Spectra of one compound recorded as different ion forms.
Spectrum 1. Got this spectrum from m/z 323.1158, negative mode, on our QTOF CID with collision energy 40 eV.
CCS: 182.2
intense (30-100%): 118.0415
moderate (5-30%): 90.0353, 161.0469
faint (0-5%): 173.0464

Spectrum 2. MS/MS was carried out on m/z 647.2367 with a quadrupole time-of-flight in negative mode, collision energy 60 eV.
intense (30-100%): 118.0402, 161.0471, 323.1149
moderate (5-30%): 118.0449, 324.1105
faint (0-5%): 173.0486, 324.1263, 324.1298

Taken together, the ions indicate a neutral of 324.1231 from 323.1158 as [M-H]-; 324.1220 from 647.2367 as [2M-H]-.
Question: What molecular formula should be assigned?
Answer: C17H16N4O3
Question: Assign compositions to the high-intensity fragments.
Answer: from the [M-H]- precursor, 161.0469 C7H5N4O-; 118.0415 C6H4N3-
Question: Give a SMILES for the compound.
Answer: c1ccccc1CC(CNC(=O)c1ccc2[nH]nnc2c1)C(=O)O
